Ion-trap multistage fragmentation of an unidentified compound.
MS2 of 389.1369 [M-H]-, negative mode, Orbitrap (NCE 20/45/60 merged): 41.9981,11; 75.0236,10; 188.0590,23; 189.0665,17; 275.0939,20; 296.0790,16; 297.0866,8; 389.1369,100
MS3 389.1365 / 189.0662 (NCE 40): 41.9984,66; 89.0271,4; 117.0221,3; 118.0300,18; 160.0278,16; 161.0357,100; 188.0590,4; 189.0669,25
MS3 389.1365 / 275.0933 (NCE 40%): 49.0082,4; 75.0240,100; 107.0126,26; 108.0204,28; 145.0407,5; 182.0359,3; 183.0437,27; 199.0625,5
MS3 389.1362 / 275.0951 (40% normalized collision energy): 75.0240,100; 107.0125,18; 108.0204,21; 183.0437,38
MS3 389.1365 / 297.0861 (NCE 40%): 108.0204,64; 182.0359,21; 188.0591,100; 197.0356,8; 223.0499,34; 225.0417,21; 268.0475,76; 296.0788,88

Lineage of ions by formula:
C20H17N6O3-, minus C10H8N4O gives C10H9N2O2-
C20H17N6O3-, minus C6H6N gives C14H11N5O3-
FORMULA	C20H18N6O3
SMILES	CCn1c(=O)[nH]c2cc(C(=O)Nc3cnn(Cc4cccnc4)c3)ccc2c1=O
